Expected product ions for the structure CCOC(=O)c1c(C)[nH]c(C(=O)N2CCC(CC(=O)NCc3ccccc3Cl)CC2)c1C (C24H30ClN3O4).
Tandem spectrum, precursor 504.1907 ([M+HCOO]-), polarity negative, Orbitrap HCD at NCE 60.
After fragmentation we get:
mz = [137.0711, 166.0864, 209.0920, 235.1072, 265.1099, 317.1496]
y = [150, 524, 1000, 142, 190, 128]
ion = ["C7H9N2O-", "C9H12NO2-", "C10H13N2O3-", "C12H15N2O3-", "C14H18ClN2O-", ""]
